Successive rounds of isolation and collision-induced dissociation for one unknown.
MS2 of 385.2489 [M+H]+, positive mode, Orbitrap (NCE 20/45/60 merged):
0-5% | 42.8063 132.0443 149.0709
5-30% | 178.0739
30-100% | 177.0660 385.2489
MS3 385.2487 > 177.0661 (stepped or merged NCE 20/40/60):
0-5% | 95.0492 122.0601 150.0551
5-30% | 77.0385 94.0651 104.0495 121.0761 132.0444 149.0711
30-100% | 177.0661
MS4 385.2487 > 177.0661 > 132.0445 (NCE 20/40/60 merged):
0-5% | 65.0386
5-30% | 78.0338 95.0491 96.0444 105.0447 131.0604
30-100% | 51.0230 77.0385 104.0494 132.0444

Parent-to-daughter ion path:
C23H33N2O3+ -(C14H24O)-> C9H9N2O2+ -(CH3NO)-> C8H6NO+
FORMULA	C23H32N2O3
SMILES	CC1CCC2C(C)(C)C(O)CCC2(C)C12Cc1c(O)cc3c(c1O2)C(N)=NC3
